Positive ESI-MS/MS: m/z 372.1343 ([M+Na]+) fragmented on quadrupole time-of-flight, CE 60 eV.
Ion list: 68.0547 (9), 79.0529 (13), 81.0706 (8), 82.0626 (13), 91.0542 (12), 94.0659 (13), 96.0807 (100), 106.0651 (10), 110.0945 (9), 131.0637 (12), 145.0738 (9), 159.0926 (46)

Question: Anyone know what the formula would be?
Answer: C17H23N3O3S
Question: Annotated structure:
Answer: Cc1ccc(-c2noc(CN(C(C)CS(C)(=O)=O)C3CC3)n2)cc1
